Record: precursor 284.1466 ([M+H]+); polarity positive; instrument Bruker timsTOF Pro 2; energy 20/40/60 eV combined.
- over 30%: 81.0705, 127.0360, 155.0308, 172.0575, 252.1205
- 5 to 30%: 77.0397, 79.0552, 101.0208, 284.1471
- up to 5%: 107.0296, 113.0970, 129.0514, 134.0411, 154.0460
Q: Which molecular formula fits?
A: C15H19F2NO2
Q: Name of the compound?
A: 2,5-difluoro-N-(4-methoxycyclohexyl)-4-methylbenzamide
Q: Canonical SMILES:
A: COC1CCC(NC(=O)c2cc(F)c(C)cc2F)CC1
